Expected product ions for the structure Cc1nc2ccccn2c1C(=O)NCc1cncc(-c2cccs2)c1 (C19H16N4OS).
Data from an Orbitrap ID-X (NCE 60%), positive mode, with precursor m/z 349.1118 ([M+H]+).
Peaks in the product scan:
strong (>30%): 96.044 131.060 133.076 159.055 217.043
medium (5-30%): 78.034 132.068 158.071 174.037 175.045 175.074 349.112
weak (<5%): 79.041 90.033 118.052 119.060 130.065 147.026 173.029 176.082
